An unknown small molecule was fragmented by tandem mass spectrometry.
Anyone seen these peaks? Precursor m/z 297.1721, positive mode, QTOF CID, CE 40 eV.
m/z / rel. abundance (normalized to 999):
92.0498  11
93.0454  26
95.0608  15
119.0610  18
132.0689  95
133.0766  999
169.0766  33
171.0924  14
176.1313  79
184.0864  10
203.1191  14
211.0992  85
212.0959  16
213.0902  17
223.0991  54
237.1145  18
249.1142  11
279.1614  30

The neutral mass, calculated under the [M+H]+ assumption, is 297.1721 - 1.0073 = 296.1648 Da.
How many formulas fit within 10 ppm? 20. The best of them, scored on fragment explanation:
C14H21FN4O2 -0.1 ppm, 88%
C15H25N2O2P -1.8 ppm, 81%
C17H20N4O +3.8 ppm, 99%
C10H17FN10 +9.0 ppm, 89%
A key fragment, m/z 279.1614, matches C17H19N4+ derived from C17H20N4O and has no counterpart in C10H17FN10.
Most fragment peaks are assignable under C17H20N4O, so it is kept (+3.8 ppm, RDBE 10).
Reading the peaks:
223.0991 C13H11N4+, loss of C4H10O
211.0992 C12H11N4+, loss of C5H10O
176.1313 C11H16N2+, loss of C6H5N2O
133.0766 C8H9N2+, loss of C9H12N2O
132.0689 C8H8N2+, loss of C9H13N2O
Fragment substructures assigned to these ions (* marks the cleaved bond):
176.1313 *N1CC(C(C)C)Nc2ccccc21
133.0766 *C1CN(*)c2ccccc2N1
132.0689 *C1CN(*)c2ccccc2N1
Confirmed: Cc1nccc(C(=O)N2CC(C(C)C)Nc3ccccc32)n1 (C17H20N4O).
